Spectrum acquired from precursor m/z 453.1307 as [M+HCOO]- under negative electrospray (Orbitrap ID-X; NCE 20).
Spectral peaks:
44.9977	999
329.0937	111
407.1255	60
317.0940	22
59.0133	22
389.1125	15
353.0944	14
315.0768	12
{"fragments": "407.1255 C21H24ClO6-, 329.0937 C19H18ClO3-", "neutral_losses": "CH2O2 (formic acid from the adduct) to 407.1255", "formula": "C21H25ClO6", "rdbe": "9", "smiles": "CCOc1ccc(Cc2cc(C3OC(CO)C(O)C(O)C3O)ccc2Cl)cc1", "name": "Dapagliflozin"}
